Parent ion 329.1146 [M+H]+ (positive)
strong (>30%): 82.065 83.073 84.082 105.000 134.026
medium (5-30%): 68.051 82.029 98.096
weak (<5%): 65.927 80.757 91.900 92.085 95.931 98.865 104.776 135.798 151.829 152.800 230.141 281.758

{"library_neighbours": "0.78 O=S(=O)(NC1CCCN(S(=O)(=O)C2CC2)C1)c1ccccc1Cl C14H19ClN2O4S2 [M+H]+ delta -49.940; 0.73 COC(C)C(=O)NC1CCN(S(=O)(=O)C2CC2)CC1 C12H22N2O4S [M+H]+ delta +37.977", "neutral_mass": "328.1068", "candidate_formulas": "C12H19F3N2O3S (+1.4 ppm), C13H18FN4O3P (-8.3 ppm), C10H18F6N2OS (+8.9 ppm), C17H19ClF2O2 (+9.6 ppm); 65 CHNOPSFCl formulas within 10 ppm", "formula": "C12H19F3N2O3S", "name": "N-[1-(cyclopropanesulfonyl)piperidin-4-yl]-4,4,4-trifluorobutanamide", "smiles": "O=C(CCC(F)(F)F)NC1CCN(S(=O)(=O)C2CC2)CC1", "instrument": "Bruker timsTOF Pro 2", "collision_energy": "60 eV", "ccs": "162.6"}
